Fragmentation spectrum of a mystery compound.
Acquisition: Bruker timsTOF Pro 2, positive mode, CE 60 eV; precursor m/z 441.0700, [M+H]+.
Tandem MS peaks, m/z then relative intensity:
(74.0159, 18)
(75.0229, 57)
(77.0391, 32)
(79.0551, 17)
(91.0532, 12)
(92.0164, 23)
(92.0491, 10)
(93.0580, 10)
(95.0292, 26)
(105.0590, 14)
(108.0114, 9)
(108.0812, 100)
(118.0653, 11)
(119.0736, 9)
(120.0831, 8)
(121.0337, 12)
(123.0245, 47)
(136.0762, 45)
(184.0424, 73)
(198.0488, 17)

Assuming [M+H]+, what neutral mass results? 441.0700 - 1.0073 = 440.0627 Da.
Elemental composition C17H17FN4O5S2 (+0.6 ppm, RDBE 11), picked from 367 formulas within 10 ppm.
Fragment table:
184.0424 C8H10NO2S+, loss of C9H8FN3O3S
95.0292 C6H4F+, loss of C11H14N4O5S2
92.0164 C2H6NOS+, loss of C15H12FN3O4S
77.0391 C6H5+, loss of C11H13FN4O5S2; phenyl
75.0229 C6H3+, loss of C11H15FN4O5S2
Substructures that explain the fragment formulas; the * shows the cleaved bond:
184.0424 *c1ccc(S(=O)(=O)N(C)C)cc1
95.0292 *c1cccc(F)c1
Taken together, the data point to c1(-c2nc(CNS(=O)(=O)c3ccc(S(=O)(=O)N(C)C)cc3)no2)cccc(F)c1 (C17H17FN4O5S2).
